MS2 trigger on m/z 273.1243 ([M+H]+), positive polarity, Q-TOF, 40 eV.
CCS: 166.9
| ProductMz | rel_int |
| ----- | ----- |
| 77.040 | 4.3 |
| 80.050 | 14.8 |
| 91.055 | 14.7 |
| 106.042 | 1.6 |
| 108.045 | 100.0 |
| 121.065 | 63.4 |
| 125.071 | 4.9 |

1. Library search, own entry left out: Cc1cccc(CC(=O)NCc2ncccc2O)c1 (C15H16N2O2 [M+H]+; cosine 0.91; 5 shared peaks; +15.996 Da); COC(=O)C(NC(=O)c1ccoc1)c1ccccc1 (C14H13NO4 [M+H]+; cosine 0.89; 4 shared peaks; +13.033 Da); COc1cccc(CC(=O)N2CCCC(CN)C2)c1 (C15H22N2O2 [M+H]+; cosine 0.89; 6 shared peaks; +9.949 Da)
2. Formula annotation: C15H16N2O3
3. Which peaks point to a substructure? 91.055 = benzyl/tropylium; 77.040 = phenyl
4. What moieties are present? amide, methoxy, benzene ring, pyridine
5. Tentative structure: COc1cccc(CC(=O)NCc2ncccc2O)c1
6. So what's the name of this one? N-[(3-hydroxypyridin-2-yl)methyl]-2-(3-methoxyphenyl)acetamide
